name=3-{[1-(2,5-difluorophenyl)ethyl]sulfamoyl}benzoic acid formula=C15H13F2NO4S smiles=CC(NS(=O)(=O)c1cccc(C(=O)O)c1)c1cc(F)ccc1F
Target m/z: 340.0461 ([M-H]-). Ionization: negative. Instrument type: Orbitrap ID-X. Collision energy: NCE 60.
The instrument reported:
[61.970, 5] [NOS-]
[63.962, 8] [O2S-]
[64.970, 7] [HO2S-]
[79.981, 38] [H2NO2S-]
[93.015, 11] [C6H2F-]
[113.021, 100] [C6H3F2-]
[141.002, 3] [C6H5O2S-]
[157.011, 3]
